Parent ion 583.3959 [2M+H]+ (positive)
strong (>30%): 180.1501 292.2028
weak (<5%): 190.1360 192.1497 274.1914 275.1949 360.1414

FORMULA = C16H25N3O2
PRECURSOR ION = C32H51N6O4+
GROUPS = amide, pyrazole
SMILES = O=C(Nc1cc(C2CCCCCC2)[nH]n1)C1CCOCC1
INSTRUMENT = Bruker timsTOF Pro 2
COLLISION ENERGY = 20/40/60 eV combined
CCS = 259.6
